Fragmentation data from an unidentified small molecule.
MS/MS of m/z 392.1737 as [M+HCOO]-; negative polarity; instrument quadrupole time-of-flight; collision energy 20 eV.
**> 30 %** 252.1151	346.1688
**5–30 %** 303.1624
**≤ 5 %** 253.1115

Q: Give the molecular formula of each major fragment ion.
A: 346.1688 C17H21FN5O2-; 252.1151 C12H15FN3O2-
Q: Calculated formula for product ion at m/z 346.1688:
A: C17H21FN5O2-
Q: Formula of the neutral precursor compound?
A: C17H22FN5O2
Q: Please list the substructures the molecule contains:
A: methoxy, aniline nitrogen, urea, benzene ring, piperazine, pyrazole, aryl fluoride
Q: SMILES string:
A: COc1cc(N2CCN(C(=O)NCc3c[nH]nc3C)CC2)ccc1F
